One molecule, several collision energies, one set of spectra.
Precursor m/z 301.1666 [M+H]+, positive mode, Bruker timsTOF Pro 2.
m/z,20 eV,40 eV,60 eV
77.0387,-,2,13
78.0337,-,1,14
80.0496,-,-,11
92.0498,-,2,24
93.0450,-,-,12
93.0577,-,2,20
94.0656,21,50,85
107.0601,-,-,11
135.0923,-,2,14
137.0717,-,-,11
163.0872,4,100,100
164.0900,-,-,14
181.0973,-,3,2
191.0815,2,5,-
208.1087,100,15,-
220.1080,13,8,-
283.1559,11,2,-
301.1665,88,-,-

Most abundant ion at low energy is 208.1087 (C10H14N3O2+); at high energy it is 163.0872 (C9H11N2O+).
{"fragments": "283.1559 C16H19N4O+, 220.1080 C11H14N3O2+, 208.1087 C10H14N3O2+, 163.0872 C9H11N2O+, 137.0717 C7H9N2O+, 135.0923 C8H11N2+, 107.0601 C6H7N2+, 94.0656 C6H8N+", "formula": "C16H20N4O2", "smiles": "O=C(NCCc1ccc[nH]1)c1cc(N2CCOCC2)ccn1"}
